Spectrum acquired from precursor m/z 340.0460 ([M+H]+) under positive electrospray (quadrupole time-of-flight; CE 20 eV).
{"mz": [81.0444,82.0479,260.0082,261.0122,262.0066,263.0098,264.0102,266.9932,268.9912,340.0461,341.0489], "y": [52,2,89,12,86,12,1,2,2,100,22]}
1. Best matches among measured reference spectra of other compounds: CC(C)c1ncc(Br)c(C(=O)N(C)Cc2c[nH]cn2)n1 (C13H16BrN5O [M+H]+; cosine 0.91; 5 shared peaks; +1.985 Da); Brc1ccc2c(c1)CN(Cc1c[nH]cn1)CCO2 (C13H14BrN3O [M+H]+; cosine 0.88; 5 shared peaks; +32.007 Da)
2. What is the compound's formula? C14H15BrFN3O
3. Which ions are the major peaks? 260.0082 C10H12BrFNO+; 81.0444 C4H5N2+
4. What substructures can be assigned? tertiary amine, benzene ring, morpholine, imidazole, aryl fluoride, aryl bromide
5. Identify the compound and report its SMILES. Brc1cc(C2CN(Cc3c[nH]cn3)CCO2)ccc1F
